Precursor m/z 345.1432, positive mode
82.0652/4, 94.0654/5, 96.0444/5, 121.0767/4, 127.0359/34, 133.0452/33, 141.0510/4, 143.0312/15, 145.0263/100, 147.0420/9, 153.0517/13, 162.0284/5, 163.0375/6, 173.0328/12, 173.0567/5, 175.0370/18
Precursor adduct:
[M+H]+
Empirical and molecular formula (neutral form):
C16H19F3N2O3
Interpreted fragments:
175.0370 C8H6F3O+; 145.0263 C7H4F3+; 127.0359 C7H5F2+
Double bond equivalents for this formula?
7
Structural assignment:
Cc1cc(CN(C)CC(O)COc2ccc(C(F)(F)F)cc2)no1
Any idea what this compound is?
1-{methyl[(5-methyl-1,2-oxazol-3-yl)methyl]amino}-3-[4-(trifluoromethyl)phenoxy]propan-2-ol
Instrument:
Bruker timsTOF Pro 2
Collision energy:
60 eV
Collision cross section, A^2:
179.8
